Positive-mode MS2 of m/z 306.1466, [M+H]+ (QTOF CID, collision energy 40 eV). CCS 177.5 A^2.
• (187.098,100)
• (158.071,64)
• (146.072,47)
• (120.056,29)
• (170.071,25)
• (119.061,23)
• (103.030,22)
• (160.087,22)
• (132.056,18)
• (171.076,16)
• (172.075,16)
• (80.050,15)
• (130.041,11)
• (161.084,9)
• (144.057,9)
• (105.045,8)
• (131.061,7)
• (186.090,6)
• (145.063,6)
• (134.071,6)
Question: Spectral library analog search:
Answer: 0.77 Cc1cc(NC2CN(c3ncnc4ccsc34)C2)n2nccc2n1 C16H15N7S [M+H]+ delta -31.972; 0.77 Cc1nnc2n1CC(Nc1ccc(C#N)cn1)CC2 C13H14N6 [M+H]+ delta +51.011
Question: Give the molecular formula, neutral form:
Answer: C16H15N7
Question: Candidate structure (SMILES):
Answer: Cc1cc2c(N3CC(Nc4ncccc4C#N)C3)nccn2n1
